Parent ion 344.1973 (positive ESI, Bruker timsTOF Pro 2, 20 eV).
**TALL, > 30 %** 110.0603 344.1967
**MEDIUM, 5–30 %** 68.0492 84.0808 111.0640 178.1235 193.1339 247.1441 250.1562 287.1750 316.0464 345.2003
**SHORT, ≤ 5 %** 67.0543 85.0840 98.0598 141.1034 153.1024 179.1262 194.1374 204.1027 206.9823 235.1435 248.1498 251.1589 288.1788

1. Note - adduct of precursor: [M+H]+
2. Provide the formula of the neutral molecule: C19H25N3O3
3. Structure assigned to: 3-[(3,5-dimethyl-1,2-oxazol-4-yl)methyl]-3-methyl-1-(2-phenoxycyclopentyl)urea
4. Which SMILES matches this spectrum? o1nc(C)c(CN(C)C(=O)NC2CCCC2Oc2ccccc2)c1C
